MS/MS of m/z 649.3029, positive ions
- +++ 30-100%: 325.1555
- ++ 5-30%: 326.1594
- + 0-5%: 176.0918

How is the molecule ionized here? [2M+H]+
Which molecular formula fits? C19H20N2O3
Best-matching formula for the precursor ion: C38H41N4O6+
Determine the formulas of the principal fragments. 325.1555 C19H21N2O3+
Rings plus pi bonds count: 11
MS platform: Bruker timsTOF Pro 2
Which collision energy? 40 eV
Collision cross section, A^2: 286.4
